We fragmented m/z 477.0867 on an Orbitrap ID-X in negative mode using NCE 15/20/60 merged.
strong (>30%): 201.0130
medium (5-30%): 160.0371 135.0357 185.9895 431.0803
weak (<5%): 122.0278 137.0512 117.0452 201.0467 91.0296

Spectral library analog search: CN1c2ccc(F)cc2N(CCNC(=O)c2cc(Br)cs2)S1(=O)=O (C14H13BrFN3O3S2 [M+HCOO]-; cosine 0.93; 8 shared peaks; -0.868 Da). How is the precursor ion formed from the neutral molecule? [M+HCOO]-. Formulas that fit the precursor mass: C12H20ClF2N6O5P (-1.0 ppm), C17H16F4N4O3S (+1.3 ppm), C14H17FN6O7S (+5.0 ppm); 157 CHNOPSFCl formulas within 5 ppm. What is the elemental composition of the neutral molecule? C17H16F4N4O3S. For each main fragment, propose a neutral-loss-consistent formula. 431.0803 C17H15F4N4O3S-. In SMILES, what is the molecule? CN1c2ccc(F)cc2N(CCNC(=O)Nc2ccccc2C(F)(F)F)S1(=O)=O.
